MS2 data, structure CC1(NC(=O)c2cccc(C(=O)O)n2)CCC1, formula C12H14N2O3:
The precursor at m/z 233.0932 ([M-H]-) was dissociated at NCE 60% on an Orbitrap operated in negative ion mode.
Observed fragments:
strong (>30%): 66.0344
medium (5-30%): 41.9981 78.0344 92.0500 105.0214 120.0449 146.0475
